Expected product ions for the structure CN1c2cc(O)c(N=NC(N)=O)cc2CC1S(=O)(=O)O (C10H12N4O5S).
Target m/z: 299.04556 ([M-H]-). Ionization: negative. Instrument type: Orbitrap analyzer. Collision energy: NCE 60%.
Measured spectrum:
{"productMz": [131.03728,80.96476,79.95698],
 "y": [7,100,18]}
